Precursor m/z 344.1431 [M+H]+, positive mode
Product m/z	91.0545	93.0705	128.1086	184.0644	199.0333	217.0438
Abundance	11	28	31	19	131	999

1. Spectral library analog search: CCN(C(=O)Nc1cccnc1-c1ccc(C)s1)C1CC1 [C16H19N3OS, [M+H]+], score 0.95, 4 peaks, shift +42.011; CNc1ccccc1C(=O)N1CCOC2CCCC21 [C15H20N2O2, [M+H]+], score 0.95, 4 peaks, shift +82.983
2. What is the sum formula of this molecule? C18H21N3O2S
3. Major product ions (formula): 217.0438 C11H9N2OS+, 199.0333 C11H7N2S+, 128.1086 C7H14NO+
4. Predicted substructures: alcohol, urea, pyridine, piperidine, pyrrolidine, thiophene
5. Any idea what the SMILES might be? Cc1cc(-c2ncccc2NC(=O)N2C3CCC2CC(O)C3)cs1
6. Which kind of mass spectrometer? Bruker timsTOF Pro 2
7. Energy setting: 40 eV
8. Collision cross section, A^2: 184.3
